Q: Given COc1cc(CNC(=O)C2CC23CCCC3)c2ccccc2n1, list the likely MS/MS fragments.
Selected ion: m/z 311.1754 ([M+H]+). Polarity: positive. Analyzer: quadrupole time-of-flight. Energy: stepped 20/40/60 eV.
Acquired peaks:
114.047 4
128.050 4
130.066 10
140.050 6
141.058 14
144.081 5
160.076 7
172.075 7
173.083 53
188.095 5
189.102 5
311.177 100
Ion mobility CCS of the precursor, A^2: 177.9
